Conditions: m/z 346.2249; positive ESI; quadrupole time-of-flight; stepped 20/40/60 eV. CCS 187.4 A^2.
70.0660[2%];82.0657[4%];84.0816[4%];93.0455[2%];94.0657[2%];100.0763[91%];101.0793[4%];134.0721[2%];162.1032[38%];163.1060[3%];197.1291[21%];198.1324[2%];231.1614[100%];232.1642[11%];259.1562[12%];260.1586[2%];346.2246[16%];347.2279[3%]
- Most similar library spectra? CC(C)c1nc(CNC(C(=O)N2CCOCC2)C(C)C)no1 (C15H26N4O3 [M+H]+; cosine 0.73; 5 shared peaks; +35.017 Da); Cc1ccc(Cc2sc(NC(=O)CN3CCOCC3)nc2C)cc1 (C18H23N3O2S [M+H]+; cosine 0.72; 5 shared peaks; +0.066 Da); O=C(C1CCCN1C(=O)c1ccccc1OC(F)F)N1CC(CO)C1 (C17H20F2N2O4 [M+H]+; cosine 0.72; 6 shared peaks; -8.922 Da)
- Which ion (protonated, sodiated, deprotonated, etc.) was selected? [M+H]+
- Candidate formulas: C17H32ClN3O2 (-2.0 ppm), C18H27N5O2 (+3.3 ppm), C18H35NOS2 (+4.7 ppm); 17 CHNOPSFCl formulas within 10 ppm
- Candidate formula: C18H27N5O2
- Groups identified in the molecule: amide, tertiary amine, morpholine, pyrrolidine
- Proposed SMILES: O=C(C1CCCN1Cc1nnc(C2CC2)n1C1CC1)N1CCOCC1
- Any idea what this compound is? 4-{1-[(4,5-dicyclopropyl-4H-1,2,4-triazol-3-yl)methyl]pyrrolidine-2-carbonyl}morpholine
